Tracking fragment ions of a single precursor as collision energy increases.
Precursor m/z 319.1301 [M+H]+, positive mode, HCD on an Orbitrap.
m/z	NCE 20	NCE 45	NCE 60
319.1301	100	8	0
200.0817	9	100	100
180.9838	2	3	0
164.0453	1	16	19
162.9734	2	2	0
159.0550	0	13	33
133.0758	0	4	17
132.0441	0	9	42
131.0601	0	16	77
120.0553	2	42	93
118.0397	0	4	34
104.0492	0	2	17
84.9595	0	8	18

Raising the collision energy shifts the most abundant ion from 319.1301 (C17H15N6O+) to 200.0817 (C11H10N3O+).
Peak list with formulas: 200.0817 C11H10N3O+; 120.0553 C6H6N3+; 118.0397 C6H4N3+
Formula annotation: C17H14N6O
Which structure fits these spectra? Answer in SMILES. Cc1cc(NC(=O)c2ccc3nccn3n2)n(-c2ccccc2)n1
